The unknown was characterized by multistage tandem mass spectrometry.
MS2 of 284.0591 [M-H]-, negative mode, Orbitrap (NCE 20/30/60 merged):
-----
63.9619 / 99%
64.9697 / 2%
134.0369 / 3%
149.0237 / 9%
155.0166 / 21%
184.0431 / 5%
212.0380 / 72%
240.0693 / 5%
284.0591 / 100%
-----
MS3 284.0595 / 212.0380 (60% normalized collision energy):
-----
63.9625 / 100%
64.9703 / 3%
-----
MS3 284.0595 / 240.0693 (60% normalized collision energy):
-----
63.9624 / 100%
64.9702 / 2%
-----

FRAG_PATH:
C12H14NO5S-, minus C3H4O2 gives C9H10NO3S-
C12H14NO5S-, minus CO2 gives C11H14NO3S-
Q: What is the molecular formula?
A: C12H15NO5S
Q: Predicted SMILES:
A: c1ccc(CS(=O)(=O)N2CCC(O)C2)cc1C(=O)O
